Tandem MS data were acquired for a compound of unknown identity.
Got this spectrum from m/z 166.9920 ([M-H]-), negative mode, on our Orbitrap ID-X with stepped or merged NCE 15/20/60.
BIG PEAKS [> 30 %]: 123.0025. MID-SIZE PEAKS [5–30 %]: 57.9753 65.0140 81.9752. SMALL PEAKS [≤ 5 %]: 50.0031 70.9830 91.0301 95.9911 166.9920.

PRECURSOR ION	C6H3N2O2S-
FRAGMENTS	123.0025 C5H3N2S-
NEUTRAL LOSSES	CO2 (carbon dioxide) to 123.0025
FORMULA	C6H4N2O2S
RDBE	6
SMILES	n1cc2scc(C(=O)O)n2c1
NAME	imidazo[4,3-b][1,3]thiazole-3-carboxylic acid
